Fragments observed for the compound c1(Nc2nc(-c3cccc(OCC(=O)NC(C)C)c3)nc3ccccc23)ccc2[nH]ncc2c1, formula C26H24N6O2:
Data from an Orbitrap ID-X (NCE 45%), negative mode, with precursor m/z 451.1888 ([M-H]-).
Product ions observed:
Peak m/z = 324.112, 350.104, 351.111, 352.119, 392.114, 393.182, 451.187
Rel. Int. = 0.04, 0.17, 1.00, 0.20, 0.04, 0.05, 0.04
